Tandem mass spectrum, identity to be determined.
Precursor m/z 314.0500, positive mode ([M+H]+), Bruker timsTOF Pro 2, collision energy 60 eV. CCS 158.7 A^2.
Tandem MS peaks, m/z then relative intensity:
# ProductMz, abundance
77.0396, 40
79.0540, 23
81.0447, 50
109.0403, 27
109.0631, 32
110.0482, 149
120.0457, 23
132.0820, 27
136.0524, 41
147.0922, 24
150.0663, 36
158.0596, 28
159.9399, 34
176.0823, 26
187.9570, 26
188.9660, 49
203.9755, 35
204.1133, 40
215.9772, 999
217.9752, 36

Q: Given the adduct [M+H]+, what is the neutral mass? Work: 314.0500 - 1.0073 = 313.0427 Da.
The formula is C12H16BrN3O2 (+0.4 ppm, RDBE 6).
Assigned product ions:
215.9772 C6H7BrN3O+, loss of C6H10O
204.1133 C11H14N3O+, loss of CH3BrO
188.9660 C5H6BrN2O+, loss of C7H11NO
136.0524 C6H6N3O+, loss of C6H11BrO
110.0482 C5H6N2O+, loss of C7H11BrNO
81.0447 C4H5N2+, loss of C8H12BrNO2
77.0396 C6H5+, loss of C6H12BrN3O2
Substructures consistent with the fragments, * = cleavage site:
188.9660 *c1cnn(C)c(=O)c1Br
110.0482 *c1cnn(C)c(=O)c1*
Record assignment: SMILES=Cn1ncc(N2CCC3(CCOC3)C2)c(Br)c1=O; formula=C12H16BrN3O2
